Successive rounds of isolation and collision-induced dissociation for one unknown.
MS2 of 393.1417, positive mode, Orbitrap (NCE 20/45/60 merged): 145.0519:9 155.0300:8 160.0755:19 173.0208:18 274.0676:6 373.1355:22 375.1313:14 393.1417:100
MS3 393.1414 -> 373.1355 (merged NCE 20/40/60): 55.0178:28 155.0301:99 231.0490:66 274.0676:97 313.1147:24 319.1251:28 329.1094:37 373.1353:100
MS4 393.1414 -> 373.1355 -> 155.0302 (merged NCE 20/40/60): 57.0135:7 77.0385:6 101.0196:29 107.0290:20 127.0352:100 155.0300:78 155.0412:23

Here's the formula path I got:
C20H20F3N2O3+ -(FH)-> C20H19F2N2O3+ -(C12H14N2O2)-> C8H5F2O+
By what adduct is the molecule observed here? [M+H]+. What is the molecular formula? C20H19F3N2O3. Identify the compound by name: N-[4-methoxy-3-(2-oxopiperidin-1-yl)phenyl]-3-(trifluoromethyl)benzamide. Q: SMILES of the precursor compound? COc1ccc(NC(=O)c2cccc(C(F)(F)F)c2)cc1N1CCCCC1=O.
